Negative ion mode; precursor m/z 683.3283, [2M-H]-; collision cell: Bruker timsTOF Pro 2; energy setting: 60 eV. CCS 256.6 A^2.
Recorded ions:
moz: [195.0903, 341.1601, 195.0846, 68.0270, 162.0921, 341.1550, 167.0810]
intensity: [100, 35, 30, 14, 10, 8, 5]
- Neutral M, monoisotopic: 342.1692
- What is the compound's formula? C18H22N4O3
- Proposed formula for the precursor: C36H43N8O6-
- Major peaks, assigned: 341.1601 C18H21N4O3-; 195.0903 C8H11N4O2-; 68.0270 C2H2N3-
- How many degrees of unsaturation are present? 10
- Functional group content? carboxylic acid; amide; benzene ring
- Assigned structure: CCc1cccc(CC(=O)NC2CC(C(=O)O)CC2n2ccnn2)c1
